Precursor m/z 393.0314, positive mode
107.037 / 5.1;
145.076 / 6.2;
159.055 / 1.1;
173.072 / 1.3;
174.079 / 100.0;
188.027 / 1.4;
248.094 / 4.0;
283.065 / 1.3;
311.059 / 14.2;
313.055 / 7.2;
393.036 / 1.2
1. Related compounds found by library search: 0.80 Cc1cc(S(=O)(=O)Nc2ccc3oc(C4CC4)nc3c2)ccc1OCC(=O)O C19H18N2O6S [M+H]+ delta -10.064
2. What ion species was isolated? [M+H]+
3. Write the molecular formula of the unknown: C17H13ClN2O5S
4. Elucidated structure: O=C(O)c1ccc(S(=O)(=O)Nc2ccc3oc(C4CC4)nc3c2)cc1Cl
5. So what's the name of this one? 2-chloro-4-[(2-cyclopropyl-1,3-benzoxazol-5-yl)sulfamoyl]benzoic acid
6. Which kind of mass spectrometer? Bruker timsTOF Pro 2
7. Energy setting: 40 eV
8. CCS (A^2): 180.9
